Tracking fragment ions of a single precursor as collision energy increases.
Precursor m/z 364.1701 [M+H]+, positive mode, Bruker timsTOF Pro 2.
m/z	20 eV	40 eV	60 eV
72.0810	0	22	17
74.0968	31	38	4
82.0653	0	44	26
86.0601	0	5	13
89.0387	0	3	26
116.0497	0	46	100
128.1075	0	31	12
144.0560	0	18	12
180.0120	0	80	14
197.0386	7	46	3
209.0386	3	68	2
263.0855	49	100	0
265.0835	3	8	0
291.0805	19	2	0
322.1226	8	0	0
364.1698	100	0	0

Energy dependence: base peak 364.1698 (C18H26N3O3S+) at low CE -> 116.0497 (C8H6N+) at high CE.
Assign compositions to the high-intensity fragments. 291.0805 C14H15N2O3S+; 263.0855 C13H15N2O2S+; 180.0120 C8H6NO2S+; 128.1075 C7H14NO+; 116.0497 C8H6N+; 89.0387 C7H5+; 86.0601 C4H8NO+; 82.0653 C5H8N+
Formula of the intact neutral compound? C18H25N3O3S
Putative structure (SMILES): Cc1cccc(S(=O)(=O)N2CCC(C(=O)N(C)C(C)C)CC2)c1C#N
Compound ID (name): 1-(2-cyano-3-methylbenzenesulfonyl)-N-methyl-N-(propan-2-yl)piperidine-4-carboxamide
